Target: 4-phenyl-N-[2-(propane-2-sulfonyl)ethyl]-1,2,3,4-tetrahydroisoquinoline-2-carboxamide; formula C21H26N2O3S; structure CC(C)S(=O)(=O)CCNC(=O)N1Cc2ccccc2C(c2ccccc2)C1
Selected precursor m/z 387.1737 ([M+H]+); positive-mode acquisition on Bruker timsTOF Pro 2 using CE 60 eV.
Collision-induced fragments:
Strong at m/z 115.055 [C9H7+] 178.078 [C14H10+].
Medium at m/z 91.055 [C7H7+] 118.066 [C8H8N+] 165.071 [C13H9+] 191.087 [C15H11+] 193.102 [C15H13+].
Weak at m/z 152.063.
